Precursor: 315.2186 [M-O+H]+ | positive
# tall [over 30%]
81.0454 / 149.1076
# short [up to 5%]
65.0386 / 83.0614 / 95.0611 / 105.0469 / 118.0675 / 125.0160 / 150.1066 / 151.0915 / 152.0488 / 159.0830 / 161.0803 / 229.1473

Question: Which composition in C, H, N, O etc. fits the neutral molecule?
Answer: C18H26N4O2
Question: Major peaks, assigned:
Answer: 229.1473 C13H17N4+; 81.0454 C4H5N2+; 65.0386 C5H5+
Question: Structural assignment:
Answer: CCn1c(C)cc(C(=O)NCC2CCOC2c2cnn(C)c2)c1C
Question: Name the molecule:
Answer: rac-1-ethyl-2,5-dimethyl-N-{[(2R,3S)-2-(1-methyl-1H-pyrazol-4-yl)oxolan-3-yl]methyl}-1H-pyrrole-3-carboxamide
Question: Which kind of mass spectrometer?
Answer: Bruker timsTOF Pro 2
Question: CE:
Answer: 40 eV
Question: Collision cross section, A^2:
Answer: 176.5
